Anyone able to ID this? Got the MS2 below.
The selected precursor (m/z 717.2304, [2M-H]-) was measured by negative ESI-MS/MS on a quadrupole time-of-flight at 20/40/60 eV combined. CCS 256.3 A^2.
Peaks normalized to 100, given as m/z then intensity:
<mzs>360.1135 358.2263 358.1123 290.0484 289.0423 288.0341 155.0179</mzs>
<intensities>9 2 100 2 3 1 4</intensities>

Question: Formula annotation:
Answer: C19H21NO4S
Question: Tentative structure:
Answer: CS(=O)(=O)c1cccc(C(=O)Nc2cccc(OC3CCCC3)c2)c1
